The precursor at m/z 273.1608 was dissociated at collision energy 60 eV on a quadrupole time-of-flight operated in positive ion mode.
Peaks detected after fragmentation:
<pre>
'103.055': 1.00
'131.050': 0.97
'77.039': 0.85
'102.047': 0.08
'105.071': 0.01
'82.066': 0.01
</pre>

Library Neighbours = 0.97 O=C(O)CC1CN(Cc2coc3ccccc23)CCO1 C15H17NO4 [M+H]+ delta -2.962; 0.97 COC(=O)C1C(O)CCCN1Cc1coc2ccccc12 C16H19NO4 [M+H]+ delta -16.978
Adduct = [M+H]+
Candidate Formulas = C8H22ClFN6O (+2.8 ppm), C7H22FN6O2P (+3.4 ppm), C16H20N2O2 (+3.8 ppm), C11H18F2N6 (-9.5 ppm); 15 CHNOPSFCl formulas within 10 ppm
Formula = C16H20N2O2
Precursor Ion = C16H21N2O2+
Fragments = 131.050 C9H7O+, 103.055 C8H7+, 102.047 C8H6+, 77.039 C6H5+
Rdbe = 8
Smiles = CC(=O)NC1CCN(Cc2coc3ccccc23)CC1
